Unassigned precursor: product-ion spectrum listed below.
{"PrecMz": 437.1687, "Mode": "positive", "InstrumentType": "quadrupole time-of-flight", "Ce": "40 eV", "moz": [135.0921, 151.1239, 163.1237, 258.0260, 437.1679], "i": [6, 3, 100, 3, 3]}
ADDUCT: [M+H]+
NEUTRAL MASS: 436.1603
PRECURSOR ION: C20H29N4O3S2+
FRAGMENTS: 163.1237 C10H15N2+; 151.1239 C9H15N2+; 135.0921 C8H11N2+
FORMULA: C20H28N4O3S2
GROUPS: amide, sulfonamide, pyridine, piperidine, thiophene
NAME: N-{[6-(diethylamino)pyridin-3-yl]methyl}-3-(piperidine-1-sulfonyl)thiophene-2-carboxamide
SMILES: CCN(CC)c1ccc(CNC(=O)c2sccc2S(=O)(=O)N2CCCCC2)cn1
